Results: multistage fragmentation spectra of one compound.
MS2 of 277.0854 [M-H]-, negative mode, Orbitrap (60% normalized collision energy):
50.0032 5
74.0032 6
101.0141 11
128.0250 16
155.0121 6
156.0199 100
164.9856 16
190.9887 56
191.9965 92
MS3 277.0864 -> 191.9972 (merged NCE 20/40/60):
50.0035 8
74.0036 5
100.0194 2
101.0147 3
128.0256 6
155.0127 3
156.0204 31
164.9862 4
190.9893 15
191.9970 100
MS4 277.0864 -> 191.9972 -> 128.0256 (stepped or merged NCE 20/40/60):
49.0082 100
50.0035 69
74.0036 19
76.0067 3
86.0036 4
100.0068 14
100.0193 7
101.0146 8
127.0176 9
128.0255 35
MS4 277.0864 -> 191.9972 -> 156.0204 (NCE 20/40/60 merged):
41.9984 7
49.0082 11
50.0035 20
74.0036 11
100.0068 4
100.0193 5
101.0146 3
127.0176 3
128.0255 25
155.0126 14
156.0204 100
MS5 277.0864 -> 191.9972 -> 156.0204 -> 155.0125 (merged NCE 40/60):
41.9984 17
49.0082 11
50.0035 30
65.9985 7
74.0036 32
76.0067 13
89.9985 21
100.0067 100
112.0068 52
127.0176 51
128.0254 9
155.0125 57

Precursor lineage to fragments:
C13H14ClN4O- -(C5H11N)-> C8H3ClN3O- -(CHClO)-> C7H2N3-
C13H14ClN4O- -(C5H11N)-> C8H3ClN3O- -(ClH)-> C8H2N3O- -(H)-> C8HN3O-
1. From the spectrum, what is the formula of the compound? C13H15ClN4O
2. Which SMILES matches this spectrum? CN(CC1CC1)C(=O)Nc1ccc(Cl)c2cn[nH]c12
